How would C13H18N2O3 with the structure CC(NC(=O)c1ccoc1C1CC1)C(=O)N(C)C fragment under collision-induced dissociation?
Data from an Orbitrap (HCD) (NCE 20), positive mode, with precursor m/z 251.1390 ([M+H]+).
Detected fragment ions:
Ion m/z	135.0440	46.0651	178.0863	206.0812	107.0490
I	100	43	39	35	7
